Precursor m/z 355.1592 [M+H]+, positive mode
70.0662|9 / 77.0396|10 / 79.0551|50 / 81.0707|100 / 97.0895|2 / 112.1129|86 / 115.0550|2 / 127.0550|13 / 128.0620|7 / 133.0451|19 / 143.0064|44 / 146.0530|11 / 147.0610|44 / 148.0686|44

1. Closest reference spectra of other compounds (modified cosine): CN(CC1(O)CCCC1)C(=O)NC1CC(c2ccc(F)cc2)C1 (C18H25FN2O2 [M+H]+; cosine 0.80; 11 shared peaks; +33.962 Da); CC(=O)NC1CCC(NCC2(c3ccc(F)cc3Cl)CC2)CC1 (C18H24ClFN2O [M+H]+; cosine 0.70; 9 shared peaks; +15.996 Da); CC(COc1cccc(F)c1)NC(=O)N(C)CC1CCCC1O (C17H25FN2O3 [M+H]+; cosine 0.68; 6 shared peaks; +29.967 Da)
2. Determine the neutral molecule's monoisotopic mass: 354.1510
3. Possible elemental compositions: C14H25F2N2O4P (-0.2 ppm), C18H24ClFN2O2 (+2.5 ppm), C15H30O5S2 (-4.4 ppm), C13H24ClF5N2O (+6.2 ppm), C11H21ClF2N8O (+6.9 ppm); 65 CHNOPSFCl formulas within 10 ppm
4. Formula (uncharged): C18H24ClFN2O2
5. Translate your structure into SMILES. C1(c2ccc(F)c(Cl)c2)CC(NC(=O)N(C)CC2(O)CCCC2)C1
6. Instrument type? Bruker timsTOF Pro 2
7. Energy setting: 60 eV
8. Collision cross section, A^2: 194.8
